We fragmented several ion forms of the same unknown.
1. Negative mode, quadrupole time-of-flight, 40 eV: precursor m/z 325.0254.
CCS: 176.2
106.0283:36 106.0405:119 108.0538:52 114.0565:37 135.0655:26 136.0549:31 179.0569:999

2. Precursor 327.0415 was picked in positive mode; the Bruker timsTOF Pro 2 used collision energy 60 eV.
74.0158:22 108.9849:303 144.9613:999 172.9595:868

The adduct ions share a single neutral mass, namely 326.0327 from 325.0254 as [M-H]-, 326.0342 from 327.0415 as [M+H]+.
1. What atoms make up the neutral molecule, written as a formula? C13H12Cl2N4O2
2. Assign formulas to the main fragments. from the [M+H]+ precursor, 144.9613 C6H3Cl2+; 108.9849 C6H2Cl+
3. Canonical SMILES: O=C(NC1CCOC1c1ncn[nH]1)c1ccc(Cl)cc1Cl
